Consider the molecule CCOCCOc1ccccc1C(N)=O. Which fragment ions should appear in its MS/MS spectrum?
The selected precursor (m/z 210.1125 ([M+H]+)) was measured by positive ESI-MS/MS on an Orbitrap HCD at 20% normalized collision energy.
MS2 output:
45.0336 47 C2H5O+
47.0129 320
73.0649 43 C4H9O+
75.0441 115 C3H7O2+
119.0494 133 C8H7O+
121.0286 137 C7H5O2+
121.0650 114 C8H9O+
147.0443 25 C9H7O2+
149.0599 999 C9H9O2+
165.0551 115 C9H9O3+
193.0865 39 C11H13O3+
